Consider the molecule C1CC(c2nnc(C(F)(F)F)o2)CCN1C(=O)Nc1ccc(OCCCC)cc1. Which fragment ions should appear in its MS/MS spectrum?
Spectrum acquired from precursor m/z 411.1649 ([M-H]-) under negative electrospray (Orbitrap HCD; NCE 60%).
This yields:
41.9980:0.85
68.9951:1.00
134.0240:0.62
